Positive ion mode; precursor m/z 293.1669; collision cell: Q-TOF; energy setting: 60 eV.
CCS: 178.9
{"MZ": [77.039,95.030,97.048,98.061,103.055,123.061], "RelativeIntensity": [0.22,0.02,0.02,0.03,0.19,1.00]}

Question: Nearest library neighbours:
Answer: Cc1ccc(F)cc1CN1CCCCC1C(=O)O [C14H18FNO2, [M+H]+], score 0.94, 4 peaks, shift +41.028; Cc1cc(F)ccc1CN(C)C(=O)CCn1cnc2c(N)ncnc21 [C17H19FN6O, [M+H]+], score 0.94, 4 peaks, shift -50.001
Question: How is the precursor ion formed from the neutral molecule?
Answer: [M+H]+
Question: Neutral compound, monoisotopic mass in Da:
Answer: 292.1587
Question: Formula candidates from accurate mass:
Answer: C9H21FN8S (+0.8 ppm), C16H21FN2O2 (+3.1 ppm), C16H24N2OS (-4.5 ppm), C11H21F5N2O (+7.6 ppm); 15 CHNOPSFCl formulas within 10 ppm
Question: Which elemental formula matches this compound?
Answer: C16H21FN2O2
Question: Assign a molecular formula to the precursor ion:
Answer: C16H22FN2O2+
Question: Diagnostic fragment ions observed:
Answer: 77.039 = phenyl
Question: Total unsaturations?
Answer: 7
Question: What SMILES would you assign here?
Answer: CCC(NC(=O)C1CCCC(=O)N1)c1ccc(C)c(F)c1
